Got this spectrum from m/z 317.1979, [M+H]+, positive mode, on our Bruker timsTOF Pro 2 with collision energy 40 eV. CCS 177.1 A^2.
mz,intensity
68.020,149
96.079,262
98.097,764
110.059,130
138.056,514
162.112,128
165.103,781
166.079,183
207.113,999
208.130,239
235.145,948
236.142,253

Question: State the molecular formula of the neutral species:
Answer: C17H24N4O2
Question: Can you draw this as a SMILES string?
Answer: CCc1noc(C)c1C(=O)N1CCCCC1Cn1cc(C)cn1
